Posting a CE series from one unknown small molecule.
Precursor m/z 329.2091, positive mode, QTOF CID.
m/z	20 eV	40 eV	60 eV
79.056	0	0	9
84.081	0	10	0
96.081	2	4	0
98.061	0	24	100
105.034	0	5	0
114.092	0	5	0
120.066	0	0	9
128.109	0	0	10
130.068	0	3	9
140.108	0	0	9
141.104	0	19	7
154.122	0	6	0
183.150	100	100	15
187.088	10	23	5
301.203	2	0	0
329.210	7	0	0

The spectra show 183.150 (C10H19N2O+) as the strongest signal at low energy, with 98.061 (C5H8NO+) taking its place at high energy.
Question: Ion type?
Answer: [M+H]+
Question: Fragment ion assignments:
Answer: 183.150 C10H19N2O+, 141.104 C7H13N2O+, 98.061 C5H8NO+
Question: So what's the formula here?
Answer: C17H24N6O
Question: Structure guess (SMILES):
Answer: CC1CC(N)CCN1C(=O)CCCn1nnc(-c2ccccc2)n1
Question: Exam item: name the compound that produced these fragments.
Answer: 1-(4-amino-2-methylpiperidin-1-yl)-4-(5-phenyl-2H-1,2,3,4-tetrazol-2-yl)butan-1-one
